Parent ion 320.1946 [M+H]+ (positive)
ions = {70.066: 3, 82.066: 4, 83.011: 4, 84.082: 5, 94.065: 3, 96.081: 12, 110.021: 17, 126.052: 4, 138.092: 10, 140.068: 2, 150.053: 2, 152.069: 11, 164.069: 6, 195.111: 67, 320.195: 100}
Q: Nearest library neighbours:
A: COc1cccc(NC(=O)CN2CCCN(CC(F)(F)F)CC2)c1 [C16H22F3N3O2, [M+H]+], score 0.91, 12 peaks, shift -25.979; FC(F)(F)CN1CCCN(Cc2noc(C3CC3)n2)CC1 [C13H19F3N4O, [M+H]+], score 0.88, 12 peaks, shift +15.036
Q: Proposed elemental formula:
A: C15H24F3N3O
Q: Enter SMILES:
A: CC(C)(C)c1cnc(CN2CCCN(CC(F)(F)F)CC2)o1
Q: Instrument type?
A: Bruker timsTOF Pro 2
Q: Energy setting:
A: stepped 20/40/60 eV
Q: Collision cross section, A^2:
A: 174.2
